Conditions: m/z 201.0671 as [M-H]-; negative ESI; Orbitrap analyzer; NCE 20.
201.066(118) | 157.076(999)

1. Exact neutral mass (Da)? 202.0742
2. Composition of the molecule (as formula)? C11H10N2O2
3. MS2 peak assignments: 157.076 C10H9N2-
4. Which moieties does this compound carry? carboxylic acid; benzene ring
5. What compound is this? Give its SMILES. Cc1nnc2ccc(C(=O)O)cc2c1C
